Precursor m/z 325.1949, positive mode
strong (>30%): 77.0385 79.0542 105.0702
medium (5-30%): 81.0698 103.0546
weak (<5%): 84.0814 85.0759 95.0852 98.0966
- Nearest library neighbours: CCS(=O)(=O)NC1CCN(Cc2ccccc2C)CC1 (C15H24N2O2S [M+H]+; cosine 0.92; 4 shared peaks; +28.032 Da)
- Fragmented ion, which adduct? [M+H]+
- Which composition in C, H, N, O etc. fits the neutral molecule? C17H28N2O2S
- Main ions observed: 105.0702 C8H9+; 79.0542 C6H7+; 77.0385 C6H5+
- Motif-indicating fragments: 84.0814 = tetrahydropyridinium (piperidine type); 77.0385 = phenyl
- Name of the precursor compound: 2,4-dimethyl-N-(2,2,6,6-tetramethylpiperidin-4-yl)benzene-1-sulfonamide
- Best-matching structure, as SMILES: Cc1ccc(S(=O)(=O)NC2CC(C)(C)NC(C)(C)C2)c(C)c1
- Which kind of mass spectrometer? Bruker timsTOF Pro 2
- Which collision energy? 60 eV
- Collision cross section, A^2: 176.9
